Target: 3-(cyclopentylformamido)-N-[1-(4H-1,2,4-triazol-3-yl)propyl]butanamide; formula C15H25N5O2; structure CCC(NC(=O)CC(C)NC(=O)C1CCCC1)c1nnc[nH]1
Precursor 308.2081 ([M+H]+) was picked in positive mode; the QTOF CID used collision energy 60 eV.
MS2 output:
mass	114.0917	110.0715	97.0652	86.0599	83.0607	82.0398	69.0697	69.0332	68.0491
Relative intensity	17	100	3	17	3	24	41	17	4
annotation	C6H12NO+	C5H8N3+	C6H9O+	C4H8NO+	C4H7N2+	C3H4N3+	C5H9+	C4H5O+	C4H6N+
